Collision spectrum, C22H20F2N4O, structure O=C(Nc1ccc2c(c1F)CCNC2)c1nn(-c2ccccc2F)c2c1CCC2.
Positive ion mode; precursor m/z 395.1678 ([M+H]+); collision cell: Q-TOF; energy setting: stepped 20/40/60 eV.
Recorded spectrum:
* 135.049 | 13
* 201.083 | 3 <C12H10FN2+>
* 229.078 | 100 <C13H10FN2O+>
* 395.169 | 28 <C22H21F2N4O+>
CCS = 213.3
